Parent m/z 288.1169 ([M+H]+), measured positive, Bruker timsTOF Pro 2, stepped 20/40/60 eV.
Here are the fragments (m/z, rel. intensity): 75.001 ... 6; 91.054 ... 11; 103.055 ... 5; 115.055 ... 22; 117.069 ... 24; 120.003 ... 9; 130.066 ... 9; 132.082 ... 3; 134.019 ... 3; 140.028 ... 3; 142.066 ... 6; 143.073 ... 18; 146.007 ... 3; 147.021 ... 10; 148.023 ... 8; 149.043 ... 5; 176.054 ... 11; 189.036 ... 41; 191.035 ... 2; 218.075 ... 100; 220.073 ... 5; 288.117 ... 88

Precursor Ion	C15H18N3OS+
Fragments	218.075 C11H12N3S+; 117.069 C9H9+; 115.055 C9H7+; 103.055 C8H7+; 91.054 C7H7+
Formula	C15H17N3OS
Rdbe	9
Smiles	CC(C)C(=O)Nc1nnc(C2(c3ccccc3)CC2)s1
